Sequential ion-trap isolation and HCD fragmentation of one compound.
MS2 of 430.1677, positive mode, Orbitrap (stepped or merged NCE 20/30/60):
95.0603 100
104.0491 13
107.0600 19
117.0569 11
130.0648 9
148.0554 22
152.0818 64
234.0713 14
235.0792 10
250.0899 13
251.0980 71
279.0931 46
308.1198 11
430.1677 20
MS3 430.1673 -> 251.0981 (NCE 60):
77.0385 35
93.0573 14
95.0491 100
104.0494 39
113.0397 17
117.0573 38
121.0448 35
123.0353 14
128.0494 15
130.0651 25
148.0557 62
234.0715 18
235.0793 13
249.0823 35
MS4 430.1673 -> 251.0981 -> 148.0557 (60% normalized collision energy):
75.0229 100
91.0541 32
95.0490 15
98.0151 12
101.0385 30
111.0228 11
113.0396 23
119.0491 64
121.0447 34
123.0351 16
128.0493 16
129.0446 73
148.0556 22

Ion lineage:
C24H21FN5O2+ -(C8H9N3O2)-> C16H12FN2+
Anyone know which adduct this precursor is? [M+H]+. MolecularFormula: C24H20FN5O2. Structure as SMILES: O=C(Cc1cn(-c2ccccc2)nc1-c1ccc(F)cc1)NCC(=O)Nc1cccnc1. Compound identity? 2-[3-(4-fluorophenyl)-1-phenyl-1H-pyrazol-4-yl]-N-{[(pyridin-3-yl)carbamoyl]methyl}acetamide.
